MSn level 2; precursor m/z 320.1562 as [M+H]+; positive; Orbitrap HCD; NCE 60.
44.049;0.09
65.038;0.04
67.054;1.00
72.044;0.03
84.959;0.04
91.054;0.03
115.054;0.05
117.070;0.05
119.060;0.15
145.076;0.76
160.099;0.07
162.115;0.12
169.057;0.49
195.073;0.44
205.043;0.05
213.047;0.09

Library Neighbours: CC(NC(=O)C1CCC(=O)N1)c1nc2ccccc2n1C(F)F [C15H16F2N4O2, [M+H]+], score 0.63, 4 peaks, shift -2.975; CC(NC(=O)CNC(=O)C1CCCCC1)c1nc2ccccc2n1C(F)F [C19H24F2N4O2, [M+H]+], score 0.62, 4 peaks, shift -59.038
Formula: C17H19F2N3O
Smiles: C(C(=O)NC(C)c1nc2ccccc2n1C(F)F)C1C=CCC1
